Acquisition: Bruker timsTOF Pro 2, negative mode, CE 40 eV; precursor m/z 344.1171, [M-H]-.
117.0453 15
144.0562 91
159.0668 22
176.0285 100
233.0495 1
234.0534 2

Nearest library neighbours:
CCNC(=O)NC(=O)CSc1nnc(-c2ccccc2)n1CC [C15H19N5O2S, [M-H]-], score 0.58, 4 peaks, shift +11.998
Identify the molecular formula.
C16H19N5O2S
Annotation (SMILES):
O=C(CSc1nncn1-c1ccccc1)NC(=O)NC1CCCC1
